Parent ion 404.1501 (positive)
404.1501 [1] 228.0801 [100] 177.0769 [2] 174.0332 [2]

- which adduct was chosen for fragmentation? [M+H]+
- Molecular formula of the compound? C17H21N7O3S
- Assign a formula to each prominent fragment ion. 228.0801 C9H14N3O2S+
- Proposed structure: Cn1cc(-c2cnc(OC3CCN(S(=O)(=O)c4nccn4C)CC3)nc2)cn1
- Which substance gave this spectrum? 2-({1-[(1-methyl-1H-imidazol-2-yl)sulfonyl]piperidin-4-yl}oxy)-5-(1-methyl-1H-pyrazol-4-yl)pyrimidine
- Instrument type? Orbitrap ID-X
- CE: 20% (normalized)
